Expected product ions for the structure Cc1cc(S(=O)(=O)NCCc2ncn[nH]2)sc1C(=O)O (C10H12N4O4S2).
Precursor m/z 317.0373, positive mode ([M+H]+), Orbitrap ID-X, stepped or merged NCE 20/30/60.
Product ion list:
317.037 100 C10H13N4O4S2+
94.995 89 C5H3S+
175.028 46 C4H7N4O2S+
110.059 43 C4H6N4+
204.962 30 C6H5O4S2+
83.048 27 C3H5N3+
96.055 23 C4H6N3+
188.967 20 C6H5O3S2+
